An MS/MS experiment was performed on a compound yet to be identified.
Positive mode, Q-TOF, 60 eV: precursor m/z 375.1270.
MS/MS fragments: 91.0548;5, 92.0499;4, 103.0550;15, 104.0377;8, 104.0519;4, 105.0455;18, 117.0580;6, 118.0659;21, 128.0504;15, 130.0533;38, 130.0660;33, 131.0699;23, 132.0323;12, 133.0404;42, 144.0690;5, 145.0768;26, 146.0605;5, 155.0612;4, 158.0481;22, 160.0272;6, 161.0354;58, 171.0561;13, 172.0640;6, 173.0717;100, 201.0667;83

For [M+H]+ the neutral molecule weighs 375.1270 - 1.0073 = 374.1197.
10 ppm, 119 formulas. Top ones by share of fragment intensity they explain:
C19H20FN2O3P +0.4 ppm, 100%
C15H17F3N4O4 -1.2 ppm, 100%
C9H18F3N8O3P +1.5 ppm, 100%
C18H16F2N4O3 +1.8 ppm, 100%
Although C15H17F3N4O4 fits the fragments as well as C18H16F2N4O3 does, the formula is C18H16F2N4O3 (+1.8 ppm, RDBE 12).
Subformula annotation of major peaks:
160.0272 C8H4N2O2+, loss of C10H13F2N2O
155.0612 C7H8FN2O+, loss of C11H9FN2O2
132.0323 C7H4N2O+, loss of C11H13F2N2O2
128.0504 C6H7FNO+, loss of C12H10FN3O2
92.0499 C6H6N+, loss of C12H11F2N3O3
Output: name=1-cyclopropyl-N-{[5-(difluoromethoxy)pyridin-2-yl]methyl}-2-oxo-2,3-dihydro-1H-1,3-benzodiazole-5-carboxamide; formula=C18H16F2N4O3; smiles=c1cc(C(=O)NCc2ccc(OC(F)F)cn2)cc2[nH]c(=O)n(C3CC3)c12
